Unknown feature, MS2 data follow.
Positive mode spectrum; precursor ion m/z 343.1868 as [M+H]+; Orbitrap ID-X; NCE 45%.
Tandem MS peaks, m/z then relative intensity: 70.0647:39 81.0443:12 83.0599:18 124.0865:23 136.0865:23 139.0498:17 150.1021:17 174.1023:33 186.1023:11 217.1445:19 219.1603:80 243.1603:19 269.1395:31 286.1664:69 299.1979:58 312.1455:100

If [M+H]+ is correct, the neutral compound is 343.1868 - 1.0073 = 342.1795 Da.
Candidates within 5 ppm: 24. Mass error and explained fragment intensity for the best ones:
C12H23ClN10 -0.1 ppm, 64%
C13H27FN2O7 -2.1 ppm, 52%
C17H22N6O2 -2.6 ppm, 100%
C9H24ClFN10O -3.5 ppm, 71%
C15H21F3N6 +4.5 ppm, 52%
The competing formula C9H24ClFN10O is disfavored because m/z 299.1979, explained by C17H22N6O2 as C16H23N6+, is not a subformula ion of it.
Most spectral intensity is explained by C17H22N6O2; it sits at -2.6 ppm with RDBE 10.
Assign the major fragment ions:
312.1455 C16H18N5O2+, loss of CH5N
299.1979 C16H23N6+, loss of CO2
219.1603 C12H19N4+, loss of C5H4N2O2
174.1023 C10H12N3+, loss of C7H11N3O2
70.0647 C4H8N+, loss of C13H15N5O2; pyrrolinium (proline/pyrrolidine immonium)
Solution: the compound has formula C17H22N6O2 and SMILES Cc1ncnc(N2CC3CN(c4cc(=O)n(C)c(=O)[nH]4)CC3C2)c1C.
